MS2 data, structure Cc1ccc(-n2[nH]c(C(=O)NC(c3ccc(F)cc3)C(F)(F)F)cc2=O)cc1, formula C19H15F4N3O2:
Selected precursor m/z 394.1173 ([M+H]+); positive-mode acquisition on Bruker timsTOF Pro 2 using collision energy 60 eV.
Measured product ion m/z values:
mz,intensity
68.014,9
77.039,26
79.054,46
91.055,26
103.042,7
103.055,20
106.065,23
116.050,9
117.057,7
118.066,24
127.036,63
128.049,10
130.053,15
130.065,34
145.077,16
146.061,54
158.048,22
177.033,14
186.044,3
201.066,100
